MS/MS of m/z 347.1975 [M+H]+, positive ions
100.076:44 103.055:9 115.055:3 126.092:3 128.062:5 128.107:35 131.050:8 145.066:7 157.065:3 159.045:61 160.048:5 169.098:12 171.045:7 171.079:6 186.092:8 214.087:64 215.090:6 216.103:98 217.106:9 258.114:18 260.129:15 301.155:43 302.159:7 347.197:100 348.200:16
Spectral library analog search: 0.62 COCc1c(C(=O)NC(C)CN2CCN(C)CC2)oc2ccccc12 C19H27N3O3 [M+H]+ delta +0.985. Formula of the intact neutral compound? C19H26N2O4. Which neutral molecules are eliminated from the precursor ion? C2H6O (ethanol) to 301.155; C4H9NO (morpholine) to 260.129. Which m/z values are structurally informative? 100.076 = methylene-morpholinium. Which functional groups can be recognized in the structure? amide; tertiary amine; benzene ring; morpholine; furan. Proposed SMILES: CCOCc1c(C(=O)NC(C)CN2CCOCC2)oc2ccccc12. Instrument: Bruker timsTOF Pro 2. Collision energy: 20/40/60 eV combined. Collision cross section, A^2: 183.4.
